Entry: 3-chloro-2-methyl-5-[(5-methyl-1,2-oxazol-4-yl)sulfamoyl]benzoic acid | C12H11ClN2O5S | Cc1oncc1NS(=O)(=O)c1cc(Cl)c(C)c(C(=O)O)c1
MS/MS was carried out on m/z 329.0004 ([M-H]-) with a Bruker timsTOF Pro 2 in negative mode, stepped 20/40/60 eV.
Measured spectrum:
77.0387:59 89.0393:386[C7H5-] 105.0337:68[C7H5O-] 133.0267:45 133.0317:55 153.0010:857[C7H5O2S-] 161.0019:138[C4H5N2O3S-] 169.0080:125 187.9692:38 188.9783:999[C7H6ClO2S-] 232.9677:492[C8H6ClO4S-] 232.9755:67 249.0340:50[C11H9N2O3S-]
CCS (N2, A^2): 166.9
